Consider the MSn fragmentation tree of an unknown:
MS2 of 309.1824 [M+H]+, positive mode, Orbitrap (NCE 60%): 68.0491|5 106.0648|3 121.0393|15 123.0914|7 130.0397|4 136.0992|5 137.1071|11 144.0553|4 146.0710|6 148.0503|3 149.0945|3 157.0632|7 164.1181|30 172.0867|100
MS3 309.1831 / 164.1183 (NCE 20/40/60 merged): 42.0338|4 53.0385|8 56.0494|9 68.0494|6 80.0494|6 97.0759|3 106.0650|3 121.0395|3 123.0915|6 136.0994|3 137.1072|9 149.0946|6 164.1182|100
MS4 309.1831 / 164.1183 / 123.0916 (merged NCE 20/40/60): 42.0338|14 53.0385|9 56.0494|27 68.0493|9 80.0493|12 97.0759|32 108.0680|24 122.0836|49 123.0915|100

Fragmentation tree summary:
C17H21N6+, minus C8H7N3 gives C9H14N3+, minus C2H3N gives C7H11N2+
FORMULA: C17H20N6
SMILES: c1(N2CCN(c3cc(C#N)ccn3)CC2)cc(CC)nc(C)n1
